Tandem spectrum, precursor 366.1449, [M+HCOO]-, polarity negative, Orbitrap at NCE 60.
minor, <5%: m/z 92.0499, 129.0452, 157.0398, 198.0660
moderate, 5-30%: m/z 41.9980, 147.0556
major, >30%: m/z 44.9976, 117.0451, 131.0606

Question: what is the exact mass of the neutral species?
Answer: 321.1477
Question: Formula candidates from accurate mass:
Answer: C14H19F4N3O (+0.8 ppm), C19H19N3O2 (-3.2 ppm), C12H24F4NO2P (-4.3 ppm); 17 CHNOPSFCl formulas within 5 ppm
Question: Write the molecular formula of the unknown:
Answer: C19H19N3O2
Question: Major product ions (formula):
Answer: 198.0660 C11H8N3O-; 131.0606 C8H7N2-; 129.0452 C8H5N2-; 117.0451 C7H5N2-; 41.9980 CNO-
Question: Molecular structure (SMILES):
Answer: O=C(Cn1cnc2ccccc21)NCC1Cc2ccccc2CO1
